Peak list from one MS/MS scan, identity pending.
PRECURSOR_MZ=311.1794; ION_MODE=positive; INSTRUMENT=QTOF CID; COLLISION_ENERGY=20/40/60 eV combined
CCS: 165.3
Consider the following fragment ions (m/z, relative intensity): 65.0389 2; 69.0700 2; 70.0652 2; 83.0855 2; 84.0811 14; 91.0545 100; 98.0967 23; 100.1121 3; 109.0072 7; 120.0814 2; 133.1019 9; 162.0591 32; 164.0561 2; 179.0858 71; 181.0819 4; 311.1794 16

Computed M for [M+H]+: 311.1794 - 1.0073 = 310.1721
Elemental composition C16H26N2O2S (+2.0 ppm, RDBE 5), picked from 26 formulas within 10 ppm.
Consistent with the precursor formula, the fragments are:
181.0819 C9H13N2S+, loss of C7H14O2
162.0591 C6H12NO2S+, loss of C10H15N
133.1019 C10H13+, loss of C6H14N2O2S
100.1121 C6H14N+, loss of C10H13NO2S
98.0967 C6H12N+, loss of C10H15NO2S
91.0545 C7H7+, loss of C9H20N2O2S; benzyl/tropylium
84.0811 C5H10N+, loss of C11H17NO2S; tetrahydropyridinium (piperidine type)
So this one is 3-methyl-N-(4-phenylbutan-2-yl)piperidine-1-sulfonamide, C16H26N2O2S, with SMILES N(C(C)CCc1ccccc1)S(=O)(=O)N1CCCC(C)C1.
